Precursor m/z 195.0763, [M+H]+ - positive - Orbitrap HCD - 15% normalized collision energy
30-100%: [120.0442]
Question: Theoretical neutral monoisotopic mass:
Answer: 194.0691
Question: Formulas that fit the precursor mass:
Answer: C7H12F2N2S (+0.5 ppm), C9H10N2O3 (-0.6 ppm)
Question: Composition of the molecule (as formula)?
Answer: C9H10N2O3
Question: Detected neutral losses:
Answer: C2H5NO2 (glycine) to 120.0442
Question: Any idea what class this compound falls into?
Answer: Benzoic acids and derivatives
Question: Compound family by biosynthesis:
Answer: Amino acids and Peptides / Small peptides / Aminoacids
Question: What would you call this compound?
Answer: 4-Aminohippuric acid
Question: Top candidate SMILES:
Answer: Nc1ccc(C(=O)NCC(=O)O)cc1
